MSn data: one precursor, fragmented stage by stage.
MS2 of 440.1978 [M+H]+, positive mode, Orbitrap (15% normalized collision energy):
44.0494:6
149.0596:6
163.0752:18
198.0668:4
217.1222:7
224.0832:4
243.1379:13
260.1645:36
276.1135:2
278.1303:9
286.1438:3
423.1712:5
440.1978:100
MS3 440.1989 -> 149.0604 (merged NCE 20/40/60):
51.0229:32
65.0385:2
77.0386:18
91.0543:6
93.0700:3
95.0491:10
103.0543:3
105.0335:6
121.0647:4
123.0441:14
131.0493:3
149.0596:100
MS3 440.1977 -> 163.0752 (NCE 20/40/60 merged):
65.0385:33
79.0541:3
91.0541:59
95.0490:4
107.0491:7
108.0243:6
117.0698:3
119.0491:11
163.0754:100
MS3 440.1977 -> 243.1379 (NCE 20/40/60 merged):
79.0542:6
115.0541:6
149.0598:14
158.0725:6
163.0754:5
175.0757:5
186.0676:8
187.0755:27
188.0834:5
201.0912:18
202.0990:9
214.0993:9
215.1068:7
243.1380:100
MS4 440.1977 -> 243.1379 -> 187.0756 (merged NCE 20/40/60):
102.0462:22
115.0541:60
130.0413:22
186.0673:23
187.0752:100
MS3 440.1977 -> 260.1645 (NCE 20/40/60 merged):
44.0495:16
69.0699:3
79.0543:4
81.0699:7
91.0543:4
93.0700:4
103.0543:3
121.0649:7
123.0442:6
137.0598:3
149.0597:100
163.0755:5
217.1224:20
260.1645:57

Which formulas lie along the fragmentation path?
C24H27FN3O4+ -(C14H16FN3O2)-> C10H11O2+
C24H27FN3O4+ -(C8H8FN3O2)-> C16H19O2+ -(C4H8)-> C12H11O2+
C24H27FN3O4+ -(C8H5FN2O2)-> C16H22NO2+
{"formula": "C24H26FN3O4", "smiles": "CC1c2cc3c(cc2C2(CCCC2)CN1C(=O)Nc1ccc(F)c(C(N)=O)c1)OCCO3"}
